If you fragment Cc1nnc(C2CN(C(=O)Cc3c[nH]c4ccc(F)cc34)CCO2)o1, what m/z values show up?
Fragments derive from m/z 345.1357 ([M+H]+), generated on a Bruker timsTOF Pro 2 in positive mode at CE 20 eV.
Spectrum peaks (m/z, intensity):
- Major, above 30% of base peak: 345.136 [C17H18FN4O3+],176.051 [C10H7FNO+],170.093 [C7H12N3O2+],148.056 [C9H7FN+]
- Minor, below 5%: 327.126 [C17H16FN4O2+],219.094 [C12H12FN2O+]
